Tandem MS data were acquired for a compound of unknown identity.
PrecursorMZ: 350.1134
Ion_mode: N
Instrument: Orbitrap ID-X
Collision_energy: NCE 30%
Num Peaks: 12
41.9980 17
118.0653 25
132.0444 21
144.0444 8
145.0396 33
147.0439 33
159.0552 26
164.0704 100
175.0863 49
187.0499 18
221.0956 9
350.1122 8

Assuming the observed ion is [M-H]-, M is 350.1134 + 1.0073 = 351.1207 Da.
38 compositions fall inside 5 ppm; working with C19H17N3O4 (-3.5 ppm; RDBE 13).
Sub-formulas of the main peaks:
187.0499 C10H7N2O2-, loss of C9H9NO2
164.0704 C9H10NO2-, loss of C10H6N2O2
159.0552 C9H7N2O-, loss of C10H9NO3
145.0396 C8H5N2O-, loss of C11H11NO3
118.0653 C8H8N-, loss of C11H8N2O4
Parts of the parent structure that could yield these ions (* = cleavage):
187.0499 *C(=O)Cn1ncc2ccccc2c1=O
164.0704 *NC(Cc1ccccc1)C(=O)O
159.0552 *Cn1ncc2ccccc2c1=O
145.0396 *n1ncc2ccccc2c1=O
Confirmed: O=C(Cn1ncc2ccccc2c1=O)NC(Cc1ccccc1)C(=O)O (C19H17N3O4).
